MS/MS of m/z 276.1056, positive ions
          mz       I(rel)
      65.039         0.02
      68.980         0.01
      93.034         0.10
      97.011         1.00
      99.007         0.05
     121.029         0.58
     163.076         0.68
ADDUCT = [M+H]+
FORMULA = C15H17NO2S
FRAGMENTS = 163.076 C10H11O2+, 121.029 C7H5O2+, 97.011 C5H5S+, 93.034 C6H5O+
SMILES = CC(C)Oc1ccc(C(=O)NCc2cccs2)cc1
INSTRUMENT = Bruker timsTOF Pro 2
COLLISION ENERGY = 20/40/60 eV combined
CCS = 169.0
